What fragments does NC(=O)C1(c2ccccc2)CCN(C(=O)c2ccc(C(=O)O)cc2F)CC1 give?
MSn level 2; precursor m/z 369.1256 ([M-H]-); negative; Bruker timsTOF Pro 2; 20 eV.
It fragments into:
369.127:1.00 "C20H18FN2O4-"
305.131:0.37
326.123:0.28 "C19H17FNO3-"
325.137:0.26 "C19H18FN2O2-"
262.125:0.19
282.131:0.12 "C18H17FNO-"
CCS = 199.7
